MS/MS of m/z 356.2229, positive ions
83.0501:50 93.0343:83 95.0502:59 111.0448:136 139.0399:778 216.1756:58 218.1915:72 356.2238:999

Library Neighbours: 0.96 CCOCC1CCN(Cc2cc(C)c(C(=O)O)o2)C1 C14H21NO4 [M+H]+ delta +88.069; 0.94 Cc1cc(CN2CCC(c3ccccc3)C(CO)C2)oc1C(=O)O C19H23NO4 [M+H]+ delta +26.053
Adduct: [M+H]+
Candidate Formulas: C22H29NO3 (+2.5 ppm), C14H34ClN5OS (-4.6 ppm), C17H30ClN5O (+4.9 ppm); 30 CHNOPSFCl formulas within 10 ppm
Formula: C22H29NO3
Fragments: 139.0399 C7H7O3+; 111.0448 C6H7O2+; 93.0343 C6H5O+
Groups: carboxylic acid; tertiary amine; benzene ring; piperidine; furan
Smiles: Cc1cc(CN2CCC(Cc3ccc(C(C)C)cc3)CC2)oc1C(=O)O
Instrument: Bruker timsTOF Pro 2
Collision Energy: 20/40/60 eV combined
Ccs: 200.2
